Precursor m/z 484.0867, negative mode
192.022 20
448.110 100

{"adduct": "[M+Cl]-", "candidate_formulas": "C13H25ClF5N3O4S (-0.3 ppm), C21H24ClN3O4S (-0.7 ppm), C18H22ClF2N3O6 (+1.7 ppm); 140 CHNOPSFCl formulas within 5 ppm", "formula": "C21H24ClN3O4S", "fragments": "448.110 C21H23ClN3O4S-; 192.022 C10H7ClNO-", "groups": "amide; lactam; sulfonamide; benzene ring; aryl chloride", "smiles": "CCN(CC)S(=O)(=O)c1ccc(C(=O)NC2CC(=O)N(c3ccc(Cl)cc3)C2)cc1", "instrument": "Orbitrap ID-X", "collision_energy": "merged NCE 15/20/60"}
